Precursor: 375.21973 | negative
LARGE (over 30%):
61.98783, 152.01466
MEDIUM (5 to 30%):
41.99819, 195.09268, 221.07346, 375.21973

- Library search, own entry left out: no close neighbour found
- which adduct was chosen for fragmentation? [M-H]-
- Top-ranked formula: C20H29FN4O2
- Functional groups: secondary amine, aniline nitrogen, urea, benzene ring, piperidine, morpholine, pyrrolidine
- Putative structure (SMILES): O=C(Nc1cc(F)cc(N2CCOCC2)c1)N1CCC(C2CCCN2)CC1
- MS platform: Orbitrap ID-X
- CE: NCE 45
